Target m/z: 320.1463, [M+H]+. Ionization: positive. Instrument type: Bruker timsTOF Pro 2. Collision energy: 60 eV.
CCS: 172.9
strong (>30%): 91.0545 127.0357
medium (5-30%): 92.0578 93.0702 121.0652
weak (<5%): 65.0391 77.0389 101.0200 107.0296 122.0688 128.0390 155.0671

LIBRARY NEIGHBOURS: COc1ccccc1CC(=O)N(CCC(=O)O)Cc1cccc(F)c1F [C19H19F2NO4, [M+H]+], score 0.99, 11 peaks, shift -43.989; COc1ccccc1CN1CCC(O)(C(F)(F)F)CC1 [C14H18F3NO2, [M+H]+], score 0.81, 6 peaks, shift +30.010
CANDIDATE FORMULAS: C10H21ClF3N5O (+1.1 ppm), C18H19F2NO2 (+2.0 ppm), C7H23Cl2N9O (-3.9 ppm), C11H24F3N3S2 (+8.3 ppm); 39 CHNOPSFCl formulas within 10 ppm
FORMULA: C18H19F2NO2
RDBE: 9
SMILES: COc1ccccc1CC(=O)NC(C)(C)c1ccc(F)c(F)c1
